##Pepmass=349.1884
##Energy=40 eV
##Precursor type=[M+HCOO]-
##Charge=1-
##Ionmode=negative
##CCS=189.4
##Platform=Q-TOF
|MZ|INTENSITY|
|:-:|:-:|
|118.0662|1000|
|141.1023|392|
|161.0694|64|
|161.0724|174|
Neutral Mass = 304.1899
Precursor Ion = C17H25N4O4-
Fragments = 161.0724 C9H9N2O-, 141.1023 C7H13N2O-, 118.0662 C8H8N-
Formula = C16H24N4O2
Rdbe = 7
Groups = urea; benzene ring
Smiles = CC(NC(=O)NC1CCCCC1)c1ccc(NC(N)=O)cc1
